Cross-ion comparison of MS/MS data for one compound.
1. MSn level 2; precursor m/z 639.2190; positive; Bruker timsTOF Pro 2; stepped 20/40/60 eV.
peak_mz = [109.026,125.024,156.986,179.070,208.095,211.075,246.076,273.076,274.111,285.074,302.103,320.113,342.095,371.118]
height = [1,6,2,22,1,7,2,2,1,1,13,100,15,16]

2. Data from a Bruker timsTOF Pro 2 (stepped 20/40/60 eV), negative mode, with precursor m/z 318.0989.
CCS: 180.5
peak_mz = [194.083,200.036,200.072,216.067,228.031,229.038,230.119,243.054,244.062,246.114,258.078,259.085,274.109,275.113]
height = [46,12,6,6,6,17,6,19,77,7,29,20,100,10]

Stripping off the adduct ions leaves 319.1059 from 639.2190 as [2M+H]+, 319.1062 from 318.0989 as [M-H]-.
FORMULA: C16H17NO6
FRAGMENTS: from the [2M+H]+ precursor, 320.113 C16H18NO6+, 302.103 C16H16NO5+, 179.070 C10H11O3+, 125.024 C6H5O3+
SMILES: COc1cc(C(=O)NCc2ccc(C(=O)O)o2)cc(OC)c1C
